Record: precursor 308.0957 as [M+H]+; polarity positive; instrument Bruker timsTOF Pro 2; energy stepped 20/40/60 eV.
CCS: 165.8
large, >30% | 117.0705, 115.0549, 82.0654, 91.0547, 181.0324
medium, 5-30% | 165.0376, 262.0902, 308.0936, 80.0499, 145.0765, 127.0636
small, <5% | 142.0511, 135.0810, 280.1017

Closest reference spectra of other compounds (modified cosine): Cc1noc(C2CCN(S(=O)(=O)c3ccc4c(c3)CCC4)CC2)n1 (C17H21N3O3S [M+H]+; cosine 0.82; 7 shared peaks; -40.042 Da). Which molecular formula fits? C15H17NO4S. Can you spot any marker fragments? 91.0547 = benzyl/tropylium. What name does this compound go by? (2S)-2-(2,3-dihydro-1H-indene-5-sulfonamido)hex-5-ynoic acid. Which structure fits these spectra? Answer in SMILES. C#CCCC(NS(=O)(=O)c1ccc2c(c1)CCC2)C(=O)O.
